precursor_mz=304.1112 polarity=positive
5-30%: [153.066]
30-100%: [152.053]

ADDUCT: [M+H]+
FORMULA: C15H17N3O2S
NAME: 2-hydroxy-N-methyl-N-[(4,5,6,7-tetrahydro-1,3-benzothiazol-2-yl)methyl]pyridine-3-carboxamide
SMILES: [nH]1cccc(C(=O)N(C)Cc2nc3c(s2)CCCC3)c1=O
INSTRUMENT: Orbitrap ID-X
COLLISION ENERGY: 30% (normalized)
